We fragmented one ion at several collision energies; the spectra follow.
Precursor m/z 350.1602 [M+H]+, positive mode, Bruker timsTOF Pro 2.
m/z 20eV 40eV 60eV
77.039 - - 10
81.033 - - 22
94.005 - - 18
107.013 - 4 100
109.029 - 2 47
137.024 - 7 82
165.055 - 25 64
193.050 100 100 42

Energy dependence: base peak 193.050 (C10H9O4+) at low CE -> 107.013 (C6H3O2+) at high CE.
Fragments: 193.050 C10H9O4+; 165.055 C9H9O3+; 137.024 C7H5O3+; 109.029 C6H5O2+; 107.013 C6H3O2+; 94.005 C5H2O2+; 81.033 C5H5O+; 77.039 C6H5+
Formula: C18H23NO6
Smiles: COc1cc(C(=O)OCC(=O)N2CCC(C)CC2)cc2c1OCCO2
